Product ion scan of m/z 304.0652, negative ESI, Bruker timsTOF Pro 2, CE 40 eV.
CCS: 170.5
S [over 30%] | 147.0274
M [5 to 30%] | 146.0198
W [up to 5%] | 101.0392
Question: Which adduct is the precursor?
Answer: [M-H]-
Question: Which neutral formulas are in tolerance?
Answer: C15H15NO4S (+1.0 ppm), C9H21Cl2N3O2S (-2.2 ppm), C12H16FNO5S (-2.8 ppm), C10H15F4NO3S (+5.2 ppm), C11H11N7O2S (+9.8 ppm); 53 CHNOPSFCl formulas within 10 ppm
Question: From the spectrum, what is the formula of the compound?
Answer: C15H15NO4S
Question: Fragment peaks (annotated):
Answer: 147.0274 C9H7S-; 146.0198 C9H6S-
Question: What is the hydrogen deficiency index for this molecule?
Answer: 9
Question: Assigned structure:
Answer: Cc1c(C(=O)N2CCOC(C(=O)O)C2)sc2ccccc12
